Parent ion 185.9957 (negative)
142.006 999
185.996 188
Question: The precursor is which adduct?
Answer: [M-H]-
Question: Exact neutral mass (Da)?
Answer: 187.0036
Question: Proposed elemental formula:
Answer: C7H6ClNO3
Question: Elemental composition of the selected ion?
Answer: C7H5ClNO3-
Question: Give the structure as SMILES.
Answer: COc1nccc(C(=O)O)c1Cl
Question: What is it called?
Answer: 3-Chloro-2-methoxyisonicotinic acid
Question: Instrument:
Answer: Orbitrap ID-X
Question: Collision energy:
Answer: 15% (normalized)
